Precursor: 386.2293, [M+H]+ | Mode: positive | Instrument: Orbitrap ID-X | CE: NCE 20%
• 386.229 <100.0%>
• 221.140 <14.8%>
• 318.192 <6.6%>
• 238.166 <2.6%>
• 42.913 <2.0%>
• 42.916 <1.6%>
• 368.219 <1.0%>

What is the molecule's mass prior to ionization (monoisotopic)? 385.2226. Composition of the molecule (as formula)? C19H27N7O2. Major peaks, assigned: 318.192 C16H24N5O2+, 221.140 C11H17N4O+. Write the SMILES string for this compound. CN(C)c1cc(N2CC(O)CC2CNC(=O)C2CC(n3ccnc3)C2)ncn1.
